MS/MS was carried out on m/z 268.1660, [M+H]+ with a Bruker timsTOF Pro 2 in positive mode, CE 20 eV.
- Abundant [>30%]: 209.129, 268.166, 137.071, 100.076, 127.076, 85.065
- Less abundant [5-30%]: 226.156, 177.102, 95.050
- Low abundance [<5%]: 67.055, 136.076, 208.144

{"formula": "C13H21N3O3", "fragments": "226.156 C11H20N3O2+; 209.129 C11H17N2O2+; 137.071 C7H9N2O+; 100.076 C5H10NO+; 85.065 C5H9O+", "groups": "amide, methoxy", "smiles": "COCCC1(c2nc(C(C)(C)NC(C)=O)no2)CC1"}
